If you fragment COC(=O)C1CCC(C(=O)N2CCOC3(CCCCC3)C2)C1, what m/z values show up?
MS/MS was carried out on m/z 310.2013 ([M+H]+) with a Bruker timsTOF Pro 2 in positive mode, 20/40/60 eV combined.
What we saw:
{peak 67.0553 22, peak 95.0500 57, peak 95.0865 121, peak 127.0764 49, peak 138.0921 24, peak 139.0761 47, peak 155.0711 108, peak 156.1031 33, peak 156.1394 251, peak 166.0873 66, peak 184.0984 30, peak 216.1240 25, peak 250.1813 140, peak 278.1764 1000, peak 310.2020 973}
CCS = 173.3
